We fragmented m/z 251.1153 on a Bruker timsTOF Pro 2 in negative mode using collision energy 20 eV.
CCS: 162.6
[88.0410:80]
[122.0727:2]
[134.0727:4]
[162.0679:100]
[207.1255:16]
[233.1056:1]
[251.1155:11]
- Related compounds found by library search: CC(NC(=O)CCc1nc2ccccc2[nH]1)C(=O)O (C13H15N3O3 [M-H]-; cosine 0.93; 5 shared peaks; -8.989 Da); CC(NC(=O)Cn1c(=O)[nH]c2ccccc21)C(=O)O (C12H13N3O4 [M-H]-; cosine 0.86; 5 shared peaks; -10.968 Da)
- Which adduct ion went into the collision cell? [M-H]-
- How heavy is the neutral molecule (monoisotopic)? 252.1222
- Formula: C11H16N4O3
- Give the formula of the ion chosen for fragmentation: C11H15N4O3-
- Write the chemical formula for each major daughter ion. 207.1255 C10H15N4O-; 162.0679 C8H8N3O-; 134.0727 C7H8N3-; 88.0410 C3H6NO2-
- Predicted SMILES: CN(CC(=O)O)C(=O)Cc1nc(C2CC2)nn1C
